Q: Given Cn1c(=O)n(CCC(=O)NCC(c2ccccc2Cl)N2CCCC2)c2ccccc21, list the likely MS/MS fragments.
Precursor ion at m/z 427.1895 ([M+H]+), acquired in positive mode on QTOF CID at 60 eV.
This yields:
92.050 2
118.066 4
119.073 3
133.077 10
149.072 7
154.042 40
161.071 100
Ion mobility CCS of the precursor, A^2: 195.6
